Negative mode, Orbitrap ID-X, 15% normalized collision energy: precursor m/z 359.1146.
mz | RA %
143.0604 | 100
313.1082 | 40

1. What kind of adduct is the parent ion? [M+HCOO]-
2. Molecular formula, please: C19H14N4O
3. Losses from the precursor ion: CH2O2 (formic acid from the adduct) to 313.1082
4. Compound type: Organoheterocyclic compounds / Quinolines and derivatives
5. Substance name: 1,3-Di-6-quinolylurea
6. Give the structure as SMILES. O=C(Nc1ccc2ncccc2c1)Nc1ccc2ncccc2c1
